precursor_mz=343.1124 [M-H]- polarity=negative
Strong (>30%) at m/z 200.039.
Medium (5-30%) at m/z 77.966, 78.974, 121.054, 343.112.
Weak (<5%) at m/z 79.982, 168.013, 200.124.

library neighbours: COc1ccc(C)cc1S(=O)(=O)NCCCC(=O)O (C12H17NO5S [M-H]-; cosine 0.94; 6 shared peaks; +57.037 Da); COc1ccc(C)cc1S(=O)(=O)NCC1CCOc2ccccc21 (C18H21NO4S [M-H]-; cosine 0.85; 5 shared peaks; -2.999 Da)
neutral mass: 344.1195
candidate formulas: C18H20N2O3S (+0.6 ppm), C18H17F5O (-0.8 ppm), C10H19ClF2N6O3 (+6.3 ppm), C15H30Cl2S2 (+8.9 ppm), C13H18ClFN6O2 (+9.6 ppm); 79 CHNOPSFCl formulas within 10 ppm
formula: C18H20N2O3S
smiles: COc1ccc(C)cc1S(=O)(=O)NCCc1c[nH]c2ccccc12
instrument: Bruker timsTOF Pro 2
collision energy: 20/40/60 eV combined
ccs: 173.9
